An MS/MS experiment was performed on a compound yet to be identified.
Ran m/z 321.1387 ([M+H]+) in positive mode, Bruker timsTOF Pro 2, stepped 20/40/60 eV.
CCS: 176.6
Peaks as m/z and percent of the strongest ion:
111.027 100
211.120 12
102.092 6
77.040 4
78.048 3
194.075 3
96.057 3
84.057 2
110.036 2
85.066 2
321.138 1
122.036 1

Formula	C15H20N4O2S
Groups	urea, thiophene, pyrazole
Smiles	Cc1ccc(Cn2nccc2NC(=O)NCC2CCCO2)s1
Name	3-{1-[(5-methylthiophen-2-yl)methyl]-1H-pyrazol-5-yl}-1-[(oxolan-2-yl)methyl]urea
